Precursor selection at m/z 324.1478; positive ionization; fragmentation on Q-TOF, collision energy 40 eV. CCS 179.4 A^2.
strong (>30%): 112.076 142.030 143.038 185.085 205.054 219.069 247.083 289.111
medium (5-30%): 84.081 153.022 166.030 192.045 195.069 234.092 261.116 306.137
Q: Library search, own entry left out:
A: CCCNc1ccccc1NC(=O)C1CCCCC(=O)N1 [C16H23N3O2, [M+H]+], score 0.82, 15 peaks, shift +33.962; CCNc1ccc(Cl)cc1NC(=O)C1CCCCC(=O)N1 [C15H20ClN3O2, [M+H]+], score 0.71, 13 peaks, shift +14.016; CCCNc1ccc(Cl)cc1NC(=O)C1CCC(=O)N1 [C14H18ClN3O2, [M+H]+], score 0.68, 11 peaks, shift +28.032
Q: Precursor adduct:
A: [M+H]+
Q: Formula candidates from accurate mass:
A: C16H22ClN3O2 (+1.5 ppm), C17H17N5O2 (+7.1 ppm), C12H18ClN9 (+9.8 ppm); 36 CHNOPSFCl formulas within 10 ppm
Q: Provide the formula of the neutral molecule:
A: C16H22ClN3O2
Q: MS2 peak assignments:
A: 289.111 C16H18ClN2O+, 219.069 C12H12ClN2+, 142.030 C9H4NO+
Q: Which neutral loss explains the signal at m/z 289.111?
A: H5NO
Q: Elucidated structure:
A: CCCNc1ccc(Cl)cc1NC(=O)C1CCCCC(=O)N1
